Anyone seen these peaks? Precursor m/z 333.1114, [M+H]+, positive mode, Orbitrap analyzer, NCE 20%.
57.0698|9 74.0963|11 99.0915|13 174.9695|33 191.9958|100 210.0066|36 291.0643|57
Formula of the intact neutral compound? C13H20N2O6S. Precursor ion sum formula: C13H21N2O6S+. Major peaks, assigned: 291.0643 C10H15N2O6S+, 191.9958 C5H6NO5S+, 174.9695 C5H3O5S+, 99.0915 C5H11N2+, 74.0963 C4H12N+, 57.0698 C4H9+. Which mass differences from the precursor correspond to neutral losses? C3H6 (propene) to 291.0643. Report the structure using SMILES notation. O=C(NCCCC)NS(=O)(=O)c1ccc(C(=O)OC(C)C)o1.
